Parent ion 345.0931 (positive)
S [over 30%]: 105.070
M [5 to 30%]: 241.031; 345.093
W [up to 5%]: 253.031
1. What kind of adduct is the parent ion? [M+H]+
2. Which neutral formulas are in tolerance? C9H18ClF5N4S (-0.8 ppm), C17H17ClN4S (-1.2 ppm), C11H18F2N2O6S (+1.3 ppm), C10H17FN2O10 (-2.6 ppm), C14H23ClF2OS2 (+3.3 ppm); 50 CHNOPSFCl formulas within 5 ppm
3. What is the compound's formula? C17H17ClN4S
4. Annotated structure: Cc1ccccc1CSc1nnc(Cc2ccc(Cl)cc2)n1N
5. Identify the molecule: 3-(4-chlorobenzyl)-5-[(2-methylbenzyl)sulfanyl]-4H-1,2,4-triazol-4-amine
6. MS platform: Orbitrap ID-X
7. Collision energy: NCE 30
